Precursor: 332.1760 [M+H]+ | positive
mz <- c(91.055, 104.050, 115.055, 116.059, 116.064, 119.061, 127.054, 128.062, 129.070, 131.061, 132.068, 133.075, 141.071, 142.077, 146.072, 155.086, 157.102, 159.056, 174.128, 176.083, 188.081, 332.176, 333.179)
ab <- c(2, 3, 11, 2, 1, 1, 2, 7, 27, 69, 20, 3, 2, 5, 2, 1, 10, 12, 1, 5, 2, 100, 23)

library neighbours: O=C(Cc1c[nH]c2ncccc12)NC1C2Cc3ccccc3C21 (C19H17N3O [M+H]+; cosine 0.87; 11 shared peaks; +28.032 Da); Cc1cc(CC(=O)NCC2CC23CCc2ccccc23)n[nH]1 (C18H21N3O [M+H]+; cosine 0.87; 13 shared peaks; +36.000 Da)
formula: C21H21N3O
name: N-({2',3'-dihydrospiro[cyclopropane-1,1'-inden]-3-yl}methyl)-2-{1H-pyrrolo[2,3-b]pyridin-3-yl}acetamide
smiles: O=C(Cc1c[nH]c2ncccc12)NCC1CC12CCc1ccccc12
instrument: Bruker timsTOF Pro 2
collision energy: 20/40/60 eV combined
ccs: 170.7
